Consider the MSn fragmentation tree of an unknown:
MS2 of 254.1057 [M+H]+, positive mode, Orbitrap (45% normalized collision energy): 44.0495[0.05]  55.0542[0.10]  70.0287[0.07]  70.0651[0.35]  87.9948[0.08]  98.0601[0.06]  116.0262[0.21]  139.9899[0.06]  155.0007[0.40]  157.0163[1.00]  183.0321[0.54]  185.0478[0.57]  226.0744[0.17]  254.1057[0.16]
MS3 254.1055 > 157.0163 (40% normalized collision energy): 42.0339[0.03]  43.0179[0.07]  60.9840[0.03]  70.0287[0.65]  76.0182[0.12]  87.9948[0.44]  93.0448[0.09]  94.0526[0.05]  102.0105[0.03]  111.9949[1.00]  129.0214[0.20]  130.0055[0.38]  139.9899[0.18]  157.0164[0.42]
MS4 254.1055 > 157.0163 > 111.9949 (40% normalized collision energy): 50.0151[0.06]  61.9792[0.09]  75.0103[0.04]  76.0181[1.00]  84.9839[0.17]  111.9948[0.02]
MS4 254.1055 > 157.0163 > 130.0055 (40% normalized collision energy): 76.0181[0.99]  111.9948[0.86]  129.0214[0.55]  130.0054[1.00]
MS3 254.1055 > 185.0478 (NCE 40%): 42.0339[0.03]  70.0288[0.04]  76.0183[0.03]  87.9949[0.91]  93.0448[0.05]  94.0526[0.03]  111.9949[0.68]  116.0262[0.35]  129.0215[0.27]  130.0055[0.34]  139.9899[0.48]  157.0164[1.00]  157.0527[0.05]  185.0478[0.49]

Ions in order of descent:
C12H17ClN3O+ -(C6H11N)-> C6H6ClN2O+ -(CH3NO)-> C5H3ClN+
C12H17ClN3O+ -(C6H11N)-> C6H6ClN2O+ -(CHN)-> C5H5ClNO+
C12H17ClN3O+ -(C4H7N)-> C8H10ClN2O+
Formula: C12H16ClN3O
Smiles: CCNc1ncc(C(=O)N2CCCC2)cc1Cl
